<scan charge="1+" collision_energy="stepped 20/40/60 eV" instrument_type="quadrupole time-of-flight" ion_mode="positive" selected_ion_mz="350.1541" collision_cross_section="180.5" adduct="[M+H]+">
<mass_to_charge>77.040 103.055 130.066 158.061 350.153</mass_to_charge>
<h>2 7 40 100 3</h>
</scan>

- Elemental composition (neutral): C17H23N3O3S
- Library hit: N-[(1-methanesulfonylpiperidin-4-yl)methyl]-1-methyl-1H-indole-4-carboxamide
- SMILES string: Cn1ccc2c(C(=O)NCC3CCN(S(C)(=O)=O)CC3)cccc21
